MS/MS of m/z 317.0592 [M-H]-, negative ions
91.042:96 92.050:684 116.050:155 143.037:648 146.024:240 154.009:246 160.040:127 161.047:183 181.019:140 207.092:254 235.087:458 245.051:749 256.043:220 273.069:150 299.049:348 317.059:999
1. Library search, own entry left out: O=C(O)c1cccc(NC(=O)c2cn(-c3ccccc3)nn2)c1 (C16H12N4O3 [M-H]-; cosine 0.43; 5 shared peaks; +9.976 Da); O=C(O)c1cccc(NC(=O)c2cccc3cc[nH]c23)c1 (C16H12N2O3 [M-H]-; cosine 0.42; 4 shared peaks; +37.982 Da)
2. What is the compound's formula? C15H14N2O4S
3. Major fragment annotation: 299.049 C15H11N2O3S-; 256.043 C14H10NO2S-; 161.047 C9H7NO2-; 116.050 C8H6N-; 92.050 C6H6N-
4. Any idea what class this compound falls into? Cinnamic acids and derivatives
5. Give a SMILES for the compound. O=C(C=Cc1cccc(S(=O)(=O)Nc2ccccc2)c1)NO
6. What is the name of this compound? Belinostat
7. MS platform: Orbitrap ID-X
8. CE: 30% (normalized)
